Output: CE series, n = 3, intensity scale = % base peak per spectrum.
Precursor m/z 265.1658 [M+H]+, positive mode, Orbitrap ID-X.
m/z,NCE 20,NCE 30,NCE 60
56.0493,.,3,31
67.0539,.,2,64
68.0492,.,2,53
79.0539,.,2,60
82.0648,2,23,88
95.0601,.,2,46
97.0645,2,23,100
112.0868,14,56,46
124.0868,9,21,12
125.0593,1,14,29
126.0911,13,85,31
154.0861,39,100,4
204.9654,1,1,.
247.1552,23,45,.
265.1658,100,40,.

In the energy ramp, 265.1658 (C13H21N4O2+) starts as the base peak and 97.0645 (C6H9O+) ends as it.
From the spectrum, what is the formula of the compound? C13H20N4O2. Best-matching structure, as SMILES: Cc1c(NC(=O)C23CNCC2CCOC3)cnn1C. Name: rac-(3aR,7aR)-N-(1,5-dimethyl-1H-pyrazol-4-yl)-octahydropyrano[3,4-c]pyrrole-3a-carboxamide.
